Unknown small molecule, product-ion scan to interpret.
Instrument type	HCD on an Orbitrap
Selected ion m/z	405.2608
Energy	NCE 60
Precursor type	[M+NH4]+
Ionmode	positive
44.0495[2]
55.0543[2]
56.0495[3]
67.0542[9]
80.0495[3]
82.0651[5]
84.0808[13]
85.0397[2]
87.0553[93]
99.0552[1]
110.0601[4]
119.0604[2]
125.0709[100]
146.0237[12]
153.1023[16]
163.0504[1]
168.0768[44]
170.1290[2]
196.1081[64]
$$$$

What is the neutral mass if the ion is [M+NH4]+? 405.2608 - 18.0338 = 387.2270 Da.
A 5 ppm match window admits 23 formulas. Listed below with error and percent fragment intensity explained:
C20H29N5O3 -0.2 ppm, 100%
C15H30ClN9O +2.0 ppm, 99%
C14H30N9O2P +2.5 ppm, 96%
C17H30FN5O4 -3.1 ppm, 96%
Fragments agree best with C20H29N5O3, which has 9 rings plus double bonds and a -0.2 ppm error.
Taking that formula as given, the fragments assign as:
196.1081 C9H14N3O2+, loss of C11H19N3O
168.0768 C7H10N3O2+, loss of C13H23N3O
153.1023 C8H13N2O+, loss of C12H20N4O2
146.0237 C8H4NO2+, loss of C12H29N5O
125.0709 C6H9N2O+, loss of C14H24N4O2
87.0553 C3H7N2O+, loss of C17H26N4O2
84.0808 C5H10N+, loss of C15H23N5O3; tetrahydropyridinium (piperidine type)
82.0651 C5H8N+, loss of C15H25N5O3
67.0542 C5H7+, loss of C15H26N6O3
Which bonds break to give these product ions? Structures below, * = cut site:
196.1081 *C(=O)N1CCC(N2CCNC2=O)CC1
153.1023 *CCC(CC*)N1CCNC1=O
146.0237 *C(=O)Nc1cccc(C(*)=O)c1
87.0553 *N1CCNC1=O
Final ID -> CC(C)(C)NC(=O)c1cccc(NC(=O)N2CCC(N3CCNC3=O)CC2)c1 | C20H29N5O3
